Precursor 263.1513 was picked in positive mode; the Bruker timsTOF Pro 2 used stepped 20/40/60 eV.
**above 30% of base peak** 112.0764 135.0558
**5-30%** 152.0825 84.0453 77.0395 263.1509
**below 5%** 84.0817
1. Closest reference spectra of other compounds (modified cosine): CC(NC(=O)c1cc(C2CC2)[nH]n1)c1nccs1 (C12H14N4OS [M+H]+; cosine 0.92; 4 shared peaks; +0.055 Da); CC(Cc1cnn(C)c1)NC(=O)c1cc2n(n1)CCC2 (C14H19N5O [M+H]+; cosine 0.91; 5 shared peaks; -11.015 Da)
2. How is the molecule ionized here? [M+H]+
3. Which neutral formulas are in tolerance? C10H19FN4O3 (-0.4 ppm), C13H18N4O2 (+4.0 ppm), C10H22N4O2S (-8.9 ppm); 10 CHNOPSFCl formulas within 10 ppm
4. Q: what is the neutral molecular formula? C13H18N4O2
5. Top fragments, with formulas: 152.0825 C7H10N3O+; 135.0558 C7H7N2O+; 112.0764 C6H10NO+
6. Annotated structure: c12cc(C(=O)NC3CC(=O)N(CC)C3)nn1CCC2
